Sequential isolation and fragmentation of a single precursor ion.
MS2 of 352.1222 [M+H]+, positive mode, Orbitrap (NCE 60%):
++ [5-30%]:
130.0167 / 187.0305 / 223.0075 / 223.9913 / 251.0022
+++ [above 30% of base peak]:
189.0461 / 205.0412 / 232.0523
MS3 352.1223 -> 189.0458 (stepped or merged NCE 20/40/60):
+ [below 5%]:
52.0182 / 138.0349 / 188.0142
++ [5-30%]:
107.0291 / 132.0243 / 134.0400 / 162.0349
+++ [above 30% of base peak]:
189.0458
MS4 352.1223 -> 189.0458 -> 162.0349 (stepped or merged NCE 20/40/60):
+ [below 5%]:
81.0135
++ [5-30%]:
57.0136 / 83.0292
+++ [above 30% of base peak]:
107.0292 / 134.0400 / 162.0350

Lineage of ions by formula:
C17H20ClFN3O2+ -(C7H14ClNO)-> C10H6FN2O+ -(CHN)-> C9H5FNO+
Formula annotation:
C17H19ClFN3O2
Connectivity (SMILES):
CC(C)N(C(=O)c1cc(F)ccc1Oc1cncnc1Cl)C(C)C
